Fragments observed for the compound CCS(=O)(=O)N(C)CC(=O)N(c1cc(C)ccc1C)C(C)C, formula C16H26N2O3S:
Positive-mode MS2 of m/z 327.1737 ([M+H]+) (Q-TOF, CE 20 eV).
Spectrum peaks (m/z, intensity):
ion 136.0435: 100 C4H10NO2S+; ion 327.1748: 58 C16H27N2O3S+; ion 285.1279: 38 C13H21N2O3S+; ion 284.1323: 10; ion 235.1818: 6 C14H23N2O+; ion 192.1391: 4 C12H18NO+; ion 164.1440: 3 C11H18N+
Collision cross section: 174.7
